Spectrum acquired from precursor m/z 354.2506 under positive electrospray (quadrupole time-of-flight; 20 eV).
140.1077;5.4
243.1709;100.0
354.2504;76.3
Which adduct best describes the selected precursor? [M+H]+. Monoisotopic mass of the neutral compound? 353.2427. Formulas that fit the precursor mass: C17H31N5O3 (+1.8 ppm), C12H32ClN9O (+4.2 ppm), C15H30F3N5O (+8.7 ppm), C22H31N3O (-9.6 ppm); 16 CHNOPSFCl formulas within 10 ppm. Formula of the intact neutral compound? C17H31N5O3. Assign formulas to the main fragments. 243.1709 C12H23N2O3+; 140.1077 C8H14NO+. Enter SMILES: CCn1c(C)nnc1CN1CC(COCC(=O)N(C)C)OC(C)(C)C1.
